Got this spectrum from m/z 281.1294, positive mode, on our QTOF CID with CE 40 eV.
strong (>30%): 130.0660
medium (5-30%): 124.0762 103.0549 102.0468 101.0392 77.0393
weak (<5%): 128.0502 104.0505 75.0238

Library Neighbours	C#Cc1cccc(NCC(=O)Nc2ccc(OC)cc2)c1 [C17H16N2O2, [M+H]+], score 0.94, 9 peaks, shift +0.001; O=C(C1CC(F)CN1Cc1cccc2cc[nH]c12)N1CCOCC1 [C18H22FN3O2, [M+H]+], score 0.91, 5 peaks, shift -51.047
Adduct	[M+H]+
Formula	C17H16N2O2
Fragments	130.0660 C9H8N+; 124.0762 C7H10NO+; 103.0549 C8H7+; 102.0468 C8H6+; 101.0392 C8H5+; 77.0393 C6H5+
Diagnostic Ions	77.0393 = phenyl
Smiles	C#Cc1cccc(NCC(=O)Nc2cccc(OC)c2)c1
Name	2-[(3-ethynylphenyl)amino]-N-(3-methoxyphenyl)acetamide
